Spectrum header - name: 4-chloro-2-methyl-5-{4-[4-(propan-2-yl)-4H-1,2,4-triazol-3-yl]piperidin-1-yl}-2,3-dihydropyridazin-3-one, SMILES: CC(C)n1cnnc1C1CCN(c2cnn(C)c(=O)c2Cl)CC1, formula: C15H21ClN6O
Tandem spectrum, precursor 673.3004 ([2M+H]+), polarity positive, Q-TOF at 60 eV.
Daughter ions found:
strong (>30%): 295.108
medium (5-30%): 190.099 259.128
weak (<5%): 190.094 228.090
